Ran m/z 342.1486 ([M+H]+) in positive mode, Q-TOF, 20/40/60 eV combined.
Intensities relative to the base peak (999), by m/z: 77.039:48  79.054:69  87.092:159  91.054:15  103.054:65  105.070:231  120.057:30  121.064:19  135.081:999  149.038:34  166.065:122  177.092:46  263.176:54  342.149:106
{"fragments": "263.176 C15H23N2O2+, 166.065 C12H8N+, 135.081 C9H11O+, 105.070 C8H9+, 103.054 C8H7+, 87.092 C4H11N2+, 79.054 C6H7+, 77.039 C6H5+", "formula": "C15H23N3O4S", "rdbe": "6", "groups": "amide; methoxy; sulfonamide; benzene ring; piperazine", "smiles": "COc1ccccc1C(C)CC(=O)N1CCN(S(N)(=O)=O)CC1"}
